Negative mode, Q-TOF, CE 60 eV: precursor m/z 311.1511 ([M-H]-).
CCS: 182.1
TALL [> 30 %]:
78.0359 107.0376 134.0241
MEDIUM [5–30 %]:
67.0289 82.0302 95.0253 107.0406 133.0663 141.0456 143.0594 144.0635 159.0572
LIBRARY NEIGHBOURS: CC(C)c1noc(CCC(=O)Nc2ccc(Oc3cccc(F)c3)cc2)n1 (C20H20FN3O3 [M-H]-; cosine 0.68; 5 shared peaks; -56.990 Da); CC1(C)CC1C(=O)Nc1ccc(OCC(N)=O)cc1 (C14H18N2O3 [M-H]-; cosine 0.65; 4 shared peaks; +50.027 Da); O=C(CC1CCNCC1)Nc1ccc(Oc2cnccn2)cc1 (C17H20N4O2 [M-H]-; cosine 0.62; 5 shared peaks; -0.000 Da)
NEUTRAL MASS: 312.1586
CANDIDATE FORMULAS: C17H20N4O2 (-0.8 ppm), C14H26F2O3S (+4.2 ppm), C14H21FN4O3 (-4.5 ppm); 30 CHNOPSFCl formulas within 10 ppm
FORMULA: C17H20N4O2
FRAGMENTS: 141.0456 C9H5N2-; 134.0241 C7H4NO2-; 95.0253 C4H3N2O-; 82.0302 C4H4NO-; 78.0359 C5H4N-; 67.0289 C3H3N2-
SMILES: CC1NCCCC1C(=O)Nc1ccc(Oc2cnccn2)cc1
